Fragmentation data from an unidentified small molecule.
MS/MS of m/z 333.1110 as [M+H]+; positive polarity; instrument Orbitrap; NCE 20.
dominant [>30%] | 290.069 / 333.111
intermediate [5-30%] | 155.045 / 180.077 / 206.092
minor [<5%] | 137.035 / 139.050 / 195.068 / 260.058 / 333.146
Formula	C16H17ClN4O2
Groups	amide, aniline nitrogen, benzene ring, piperazine, aryl chloride
Smiles	c1ccc(N2CCN(C(=O)c3ccc(=O)n(C)n3)CC2)c(Cl)c1
